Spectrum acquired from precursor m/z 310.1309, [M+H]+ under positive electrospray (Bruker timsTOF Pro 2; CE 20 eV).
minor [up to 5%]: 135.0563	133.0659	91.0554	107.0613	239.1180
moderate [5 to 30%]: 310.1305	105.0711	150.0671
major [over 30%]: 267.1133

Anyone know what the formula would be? C16H15N5O2. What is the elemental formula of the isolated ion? C16H16N5O2+. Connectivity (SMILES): O=C(CCc1ccccc1)Nc1ccc(-n2nn[nH]c2=O)cc1.
